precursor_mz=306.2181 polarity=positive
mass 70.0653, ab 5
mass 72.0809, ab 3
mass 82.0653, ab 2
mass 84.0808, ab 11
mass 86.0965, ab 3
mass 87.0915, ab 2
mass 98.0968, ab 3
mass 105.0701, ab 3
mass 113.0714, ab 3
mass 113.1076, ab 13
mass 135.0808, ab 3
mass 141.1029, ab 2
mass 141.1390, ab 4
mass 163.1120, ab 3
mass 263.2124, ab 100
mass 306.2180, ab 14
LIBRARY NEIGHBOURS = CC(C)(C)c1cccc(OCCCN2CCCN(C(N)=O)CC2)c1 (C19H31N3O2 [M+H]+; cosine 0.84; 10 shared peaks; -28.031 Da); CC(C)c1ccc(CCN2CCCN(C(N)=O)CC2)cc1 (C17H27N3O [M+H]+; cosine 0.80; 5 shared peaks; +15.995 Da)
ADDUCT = [M+H]+
FORMULA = C17H27N3O2
FRAGMENTS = 263.2124 C16H27N2O+; 113.1076 C6H13N2+; 84.0808 C5H10N+
SMILES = Cc1cccc(C)c1OCCCN1CCCN(C(N)=O)CC1
INSTRUMENT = Bruker timsTOF Pro 2
COLLISION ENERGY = 20/40/60 eV combined
CCS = 166.9
